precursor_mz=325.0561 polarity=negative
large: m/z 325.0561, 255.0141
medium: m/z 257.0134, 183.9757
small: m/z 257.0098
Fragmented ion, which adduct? [M-H]-. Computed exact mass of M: 326.0630. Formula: C14H19BrN2O2. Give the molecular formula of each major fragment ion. 255.0141 C10H12BrN2O-; 183.9757 C7H7BrN-. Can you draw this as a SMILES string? Cc1cc(Br)ccc1NC(=O)CN(C)C(=O)C(C)C. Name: N-{[(4-bromo-2-methylphenyl)carbamoyl]methyl}-N,2-dimethylpropanamide. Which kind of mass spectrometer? Bruker timsTOF Pro 2. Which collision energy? 20 eV. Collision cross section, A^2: 171.3.
